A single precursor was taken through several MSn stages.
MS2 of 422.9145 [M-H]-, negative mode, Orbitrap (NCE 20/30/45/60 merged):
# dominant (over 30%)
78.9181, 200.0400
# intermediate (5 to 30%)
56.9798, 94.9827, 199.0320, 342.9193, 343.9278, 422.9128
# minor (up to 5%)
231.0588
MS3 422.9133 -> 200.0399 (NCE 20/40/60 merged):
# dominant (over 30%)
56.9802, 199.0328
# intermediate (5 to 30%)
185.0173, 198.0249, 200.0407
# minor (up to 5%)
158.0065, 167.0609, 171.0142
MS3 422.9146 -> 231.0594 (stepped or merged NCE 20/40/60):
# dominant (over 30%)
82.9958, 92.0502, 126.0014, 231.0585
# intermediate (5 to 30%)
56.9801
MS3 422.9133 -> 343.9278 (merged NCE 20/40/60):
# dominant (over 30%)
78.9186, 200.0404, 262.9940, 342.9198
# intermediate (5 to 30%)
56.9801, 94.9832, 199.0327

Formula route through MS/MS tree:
C12H12BrN2O4S3- -(CH3O2S)-> C11H9BrN2O2S2-
Top-ranked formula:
C12H13BrN2O4S3
What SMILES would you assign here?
CN(c1cccc(NS(=O)(=O)c2ccc(Br)s2)c1)S(C)(=O)=O
